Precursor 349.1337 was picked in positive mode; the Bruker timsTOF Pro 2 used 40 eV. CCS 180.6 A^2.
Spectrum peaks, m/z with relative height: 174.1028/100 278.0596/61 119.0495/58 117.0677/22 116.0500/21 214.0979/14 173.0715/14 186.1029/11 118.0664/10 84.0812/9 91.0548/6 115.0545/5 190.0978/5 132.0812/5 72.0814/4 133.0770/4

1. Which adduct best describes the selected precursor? [M+H]+
2. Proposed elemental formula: C16H20N4O3S
3. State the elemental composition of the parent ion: C16H21N4O3S+
4. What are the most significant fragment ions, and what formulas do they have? 278.0596 C12H12N3O3S+; 174.1028 C10H12N3+; 84.0812 C5H10N+
5. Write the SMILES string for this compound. Cc1ccccc1-c1nnc(S(=O)(=O)CC(=O)N(C)C2CC2)n1C
6. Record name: N-cyclopropyl-N-methyl-2-{[4-methyl-5-(2-methylphenyl)-4H-1,2,4-triazol-3-yl]sulfonyl}acetamide
